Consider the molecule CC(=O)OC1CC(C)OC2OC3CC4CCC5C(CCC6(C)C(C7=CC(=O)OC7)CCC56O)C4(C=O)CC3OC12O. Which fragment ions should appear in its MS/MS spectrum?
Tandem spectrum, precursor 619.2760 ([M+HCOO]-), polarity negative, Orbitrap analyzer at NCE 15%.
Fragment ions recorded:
127.0399 16
169.0505 100
